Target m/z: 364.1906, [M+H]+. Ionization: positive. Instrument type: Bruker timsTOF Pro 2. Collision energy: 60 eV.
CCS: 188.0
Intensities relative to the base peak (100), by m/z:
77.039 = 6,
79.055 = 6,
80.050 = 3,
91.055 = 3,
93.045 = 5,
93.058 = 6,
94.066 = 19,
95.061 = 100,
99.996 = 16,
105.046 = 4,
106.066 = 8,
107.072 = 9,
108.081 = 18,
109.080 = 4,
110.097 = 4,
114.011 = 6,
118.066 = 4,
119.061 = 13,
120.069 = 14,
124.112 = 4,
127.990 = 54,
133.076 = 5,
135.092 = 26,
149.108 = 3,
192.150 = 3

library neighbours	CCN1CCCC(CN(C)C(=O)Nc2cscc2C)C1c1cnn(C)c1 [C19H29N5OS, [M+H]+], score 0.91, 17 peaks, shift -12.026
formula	C18H26ClN5O
smiles	CCN1CCCC(CN(C)C(=O)c2cc(Cl)c[nH]2)C1c1cnn(C)c1
